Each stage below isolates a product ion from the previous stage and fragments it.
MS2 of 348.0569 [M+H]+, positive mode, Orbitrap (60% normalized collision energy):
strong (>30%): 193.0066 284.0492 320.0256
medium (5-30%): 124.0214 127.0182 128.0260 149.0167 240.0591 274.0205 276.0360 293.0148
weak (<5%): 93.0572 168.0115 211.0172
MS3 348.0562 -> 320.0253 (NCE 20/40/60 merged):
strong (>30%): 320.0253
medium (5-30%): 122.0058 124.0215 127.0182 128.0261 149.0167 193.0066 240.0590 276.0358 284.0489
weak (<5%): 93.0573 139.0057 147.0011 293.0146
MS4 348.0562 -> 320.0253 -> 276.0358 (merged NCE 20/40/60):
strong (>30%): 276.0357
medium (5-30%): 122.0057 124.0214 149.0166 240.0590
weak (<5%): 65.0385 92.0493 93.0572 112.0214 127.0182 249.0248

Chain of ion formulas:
C16H15ClN3O2S+ -(C2H4)-> C14H11ClN3O2S+ -(CO2)-> C13H11ClN3S+
Formula: C16H14ClN3O2S
Smiles: CCOC(=O)c1sc2ncnc(Nc3ccc(Cl)cc3)c2c1C
